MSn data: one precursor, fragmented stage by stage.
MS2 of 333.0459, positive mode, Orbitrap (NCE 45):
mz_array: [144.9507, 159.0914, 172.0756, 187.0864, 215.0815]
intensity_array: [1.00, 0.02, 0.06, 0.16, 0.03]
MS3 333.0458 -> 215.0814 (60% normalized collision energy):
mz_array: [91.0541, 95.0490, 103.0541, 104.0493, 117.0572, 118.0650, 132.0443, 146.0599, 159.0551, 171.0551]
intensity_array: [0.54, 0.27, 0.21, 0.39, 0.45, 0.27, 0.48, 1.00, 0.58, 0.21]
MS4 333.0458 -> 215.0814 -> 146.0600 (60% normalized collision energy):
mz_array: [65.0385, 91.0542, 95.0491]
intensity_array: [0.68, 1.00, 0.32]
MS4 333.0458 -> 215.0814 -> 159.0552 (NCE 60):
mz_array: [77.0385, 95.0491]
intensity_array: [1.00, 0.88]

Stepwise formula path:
C16H14ClN2O2S+ -(C4H3ClS)-> C12H11N2O2+ -(C3H4O)-> C9H7N2O+
Ion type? [M+H]+. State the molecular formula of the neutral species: C16H13ClN2O2S. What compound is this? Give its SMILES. c1cc(C)c(-c2nc(C)co2)cc1NC(=O)c1ccc(Cl)s1.
